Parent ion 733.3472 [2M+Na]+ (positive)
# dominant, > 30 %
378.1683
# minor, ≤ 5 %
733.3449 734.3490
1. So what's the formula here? C21H25NO4
2. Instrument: Bruker timsTOF Pro 2
3. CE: 20 eV
4. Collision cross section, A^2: 272.0
